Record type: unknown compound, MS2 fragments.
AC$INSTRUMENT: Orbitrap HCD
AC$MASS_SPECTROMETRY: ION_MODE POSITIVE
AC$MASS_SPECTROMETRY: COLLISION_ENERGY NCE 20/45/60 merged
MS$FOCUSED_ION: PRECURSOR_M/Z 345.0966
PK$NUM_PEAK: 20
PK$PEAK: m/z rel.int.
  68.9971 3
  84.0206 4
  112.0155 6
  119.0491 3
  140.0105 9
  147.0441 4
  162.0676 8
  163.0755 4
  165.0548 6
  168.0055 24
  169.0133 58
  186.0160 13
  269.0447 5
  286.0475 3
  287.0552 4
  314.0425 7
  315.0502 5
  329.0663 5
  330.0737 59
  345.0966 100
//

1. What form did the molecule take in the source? [M+H]+
2. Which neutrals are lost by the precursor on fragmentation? CH3 (a methyl radical) to 330.0737
3. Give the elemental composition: C18H16O7
4. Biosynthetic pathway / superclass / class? Shikimates and Phenylpropanoids > Flavonoids > Flavones
5. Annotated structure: COc1ccc(-c2cc(=O)c3c(O)c(OC)c(O)cc3o2)cc1OC
6. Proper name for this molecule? Eupatilin
7. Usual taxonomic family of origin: Asteraceae
